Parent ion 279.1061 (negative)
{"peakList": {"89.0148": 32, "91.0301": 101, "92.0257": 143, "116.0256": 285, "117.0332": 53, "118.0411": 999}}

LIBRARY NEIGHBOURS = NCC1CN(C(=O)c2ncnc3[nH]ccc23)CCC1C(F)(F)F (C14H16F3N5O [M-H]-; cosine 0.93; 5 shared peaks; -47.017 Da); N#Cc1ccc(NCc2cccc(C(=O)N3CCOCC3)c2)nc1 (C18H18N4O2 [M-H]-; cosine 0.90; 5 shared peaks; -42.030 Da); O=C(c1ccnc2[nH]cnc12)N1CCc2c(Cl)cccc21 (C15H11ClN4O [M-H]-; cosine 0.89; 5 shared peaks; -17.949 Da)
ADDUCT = [M-H]-
CANDIDATE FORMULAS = C13H14F2N4O (-0.7 ppm), C16H13FN4 (+3.4 ppm), C9H21N4O2PS (+3.9 ppm), C12H22Cl2N2O (+8.8 ppm), C11H22ClN2O2P (+9.4 ppm); 24 CHNOPSFCl formulas within 10 ppm
FORMULA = C13H14F2N4O
RDBE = 8
GROUPS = amide, pyrimidine
SMILES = CC1(C)C(CNC(=O)c2ncnc3[nH]ccc23)C1(F)F
INSTRUMENT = Bruker timsTOF Pro 2
COLLISION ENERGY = 60 eV
CCS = 165.5
